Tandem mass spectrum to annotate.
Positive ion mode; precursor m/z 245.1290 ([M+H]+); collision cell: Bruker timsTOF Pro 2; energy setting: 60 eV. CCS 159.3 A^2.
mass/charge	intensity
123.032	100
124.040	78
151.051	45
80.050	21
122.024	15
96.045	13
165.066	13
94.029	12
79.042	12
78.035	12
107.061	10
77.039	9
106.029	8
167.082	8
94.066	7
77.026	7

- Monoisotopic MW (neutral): 244.1212
- Annotated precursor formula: C14H17N2O2+
- The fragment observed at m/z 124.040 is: C6H6NO2+
- The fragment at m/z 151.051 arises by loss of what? C7H10
- Best-fit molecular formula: C14H16N2O2
- From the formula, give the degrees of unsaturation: 8
- Structure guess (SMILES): C#CC(OC(=O)c1ccnc(N(C)C)c1)C1CC1
